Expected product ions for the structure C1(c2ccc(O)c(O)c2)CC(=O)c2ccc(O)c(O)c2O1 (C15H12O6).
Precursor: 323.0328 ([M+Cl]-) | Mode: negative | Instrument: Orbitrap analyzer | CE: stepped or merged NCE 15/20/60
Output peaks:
Major	135.0444 [C8H7O2-] / 287.0561
Moderate	107.0132 [C6H3O2-] / 123.0082 [C6H3O3-] / 151.0029 [C7H3O4-]
Minor	169.0135 / 323.0298
